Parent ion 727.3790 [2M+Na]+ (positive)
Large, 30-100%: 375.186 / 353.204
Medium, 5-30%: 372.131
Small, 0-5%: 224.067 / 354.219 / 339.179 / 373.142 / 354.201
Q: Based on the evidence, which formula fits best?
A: C19H26F2N2O2
Q: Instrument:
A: Bruker timsTOF Pro 2
Q: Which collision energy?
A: 40 eV
Q: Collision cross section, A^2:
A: 251.2
